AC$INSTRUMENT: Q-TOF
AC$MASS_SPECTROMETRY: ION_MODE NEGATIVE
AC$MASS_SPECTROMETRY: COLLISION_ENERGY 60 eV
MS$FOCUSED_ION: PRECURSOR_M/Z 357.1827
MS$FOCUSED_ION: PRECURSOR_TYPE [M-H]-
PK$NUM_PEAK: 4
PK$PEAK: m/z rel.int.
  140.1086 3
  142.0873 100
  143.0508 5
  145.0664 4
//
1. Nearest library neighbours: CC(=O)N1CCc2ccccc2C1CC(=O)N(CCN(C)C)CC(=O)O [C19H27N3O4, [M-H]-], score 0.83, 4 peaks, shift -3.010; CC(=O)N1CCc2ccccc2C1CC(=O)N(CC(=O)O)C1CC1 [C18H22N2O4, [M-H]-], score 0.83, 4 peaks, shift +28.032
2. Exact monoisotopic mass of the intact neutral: 358.1893
3. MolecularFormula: C20H26N2O4
4. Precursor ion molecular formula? C20H25N2O4-
5. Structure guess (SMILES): CC(=O)N1CCc2ccccc2C1CC(=O)NC1(C(=O)O)CCCCC1
